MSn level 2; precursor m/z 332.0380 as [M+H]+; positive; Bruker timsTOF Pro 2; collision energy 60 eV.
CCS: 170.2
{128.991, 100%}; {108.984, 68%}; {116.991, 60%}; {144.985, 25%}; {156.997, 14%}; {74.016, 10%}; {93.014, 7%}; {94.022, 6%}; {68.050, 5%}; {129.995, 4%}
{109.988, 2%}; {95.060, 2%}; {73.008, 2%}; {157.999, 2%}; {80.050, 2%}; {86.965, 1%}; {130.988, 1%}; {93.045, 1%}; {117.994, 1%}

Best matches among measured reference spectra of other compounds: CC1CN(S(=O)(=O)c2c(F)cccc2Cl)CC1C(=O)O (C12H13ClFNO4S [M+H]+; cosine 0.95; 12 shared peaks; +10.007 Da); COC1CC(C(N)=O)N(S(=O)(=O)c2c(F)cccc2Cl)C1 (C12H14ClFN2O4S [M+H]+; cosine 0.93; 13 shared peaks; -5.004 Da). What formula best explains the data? C11H11ClFN5O2S. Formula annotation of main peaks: 128.991 C6H3ClF+, 108.984 C6H2Cl+, 94.022 C6H3F+, 93.014 C6H2F+, 68.050 C4H6N+. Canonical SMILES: c1(C2CCN(S(=O)(=O)c3ccc(Cl)cc3F)C2)nn[nH]n1.
